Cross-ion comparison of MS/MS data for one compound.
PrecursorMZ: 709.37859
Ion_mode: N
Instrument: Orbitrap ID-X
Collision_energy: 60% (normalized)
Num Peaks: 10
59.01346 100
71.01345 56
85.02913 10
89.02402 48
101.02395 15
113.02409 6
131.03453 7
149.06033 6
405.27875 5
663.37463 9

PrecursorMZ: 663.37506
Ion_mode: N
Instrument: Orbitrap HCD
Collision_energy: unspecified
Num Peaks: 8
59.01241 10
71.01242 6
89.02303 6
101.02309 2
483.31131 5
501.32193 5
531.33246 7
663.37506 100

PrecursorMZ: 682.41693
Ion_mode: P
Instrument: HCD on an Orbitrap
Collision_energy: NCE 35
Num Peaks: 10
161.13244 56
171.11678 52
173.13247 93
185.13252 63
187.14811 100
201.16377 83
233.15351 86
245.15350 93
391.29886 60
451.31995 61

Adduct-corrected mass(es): 664.3804 from 709.37859 as [M+HCOO]-, 664.3823 from 663.37506 as [M-H]-, 664.3831 from 682.41693 as [M+NH4]+.
formula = C36H56O11
fragments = from the [M+NH4]+ precursor, 245.15350 C16H21O2+, 233.15351 C15H21O2+, 201.16377 C15H21+, 187.14811 C14H19+, 173.13247 C13H17+
class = Triterpenoids
smiles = COC(=O)C1(C)CCC2(C(=O)O)CCC3(C)C(=CCC4C5(C)CC(O)C(OC6OCC(O)C(O)C6O)C(C)(CO)C5CCC43C)C2C1
name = Esculentoside B
main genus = Phytolacca
